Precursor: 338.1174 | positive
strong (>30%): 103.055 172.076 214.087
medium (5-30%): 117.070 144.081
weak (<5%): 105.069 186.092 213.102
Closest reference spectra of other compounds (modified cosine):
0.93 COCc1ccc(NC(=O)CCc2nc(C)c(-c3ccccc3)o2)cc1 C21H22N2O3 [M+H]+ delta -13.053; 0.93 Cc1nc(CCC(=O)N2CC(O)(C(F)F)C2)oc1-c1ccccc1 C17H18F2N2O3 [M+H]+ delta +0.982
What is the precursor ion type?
[M+H]+
Which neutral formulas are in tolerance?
C15H19N3O4S (+1.5 ppm), C10H17ClF5N5 (+2.5 ppm), C12H23ClF3NO2S (+3.3 ppm), C17H21Cl2N3 (-3.4 ppm), C11H18F2N5O3P (-4.2 ppm); 68 CHNOPSFCl formulas within 10 ppm
Elemental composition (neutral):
C15H19N3O4S
Total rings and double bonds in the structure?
8
Proposed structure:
Cc1nc(CCC(=O)NCCS(N)(=O)=O)oc1-c1ccccc1
Instrument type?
Bruker timsTOF Pro 2
Collision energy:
40 eV
Collision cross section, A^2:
177.1
